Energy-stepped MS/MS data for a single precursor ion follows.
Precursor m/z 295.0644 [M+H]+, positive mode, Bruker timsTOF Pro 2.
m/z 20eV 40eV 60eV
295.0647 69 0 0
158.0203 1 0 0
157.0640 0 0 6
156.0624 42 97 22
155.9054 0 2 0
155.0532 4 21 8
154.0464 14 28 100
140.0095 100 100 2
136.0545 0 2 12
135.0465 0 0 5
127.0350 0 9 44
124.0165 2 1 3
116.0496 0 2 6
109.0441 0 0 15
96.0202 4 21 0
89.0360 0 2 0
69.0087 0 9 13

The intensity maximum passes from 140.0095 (C4H2N3O3+) at low energy to 154.0464 (C8H6F2N+) at high energy.
Which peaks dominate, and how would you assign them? 156.0624 C8H8F2N+; 154.0464 C8H6F2N+; 140.0095 C4H2N3O3+; 136.0545 C8H7FN+; 127.0350 C7H5F2+; 109.0441 C7H6F+. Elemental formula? C12H8F2N4O3. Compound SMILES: O=C(c1n[nH]cc1[N+](=O)[O-])N1CCc2c(F)cc(F)cc21. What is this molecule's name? 4,6-difluoro-1-(4-nitro-1H-pyrazole-3-carbonyl)-2,3-dihydro-1H-indole.
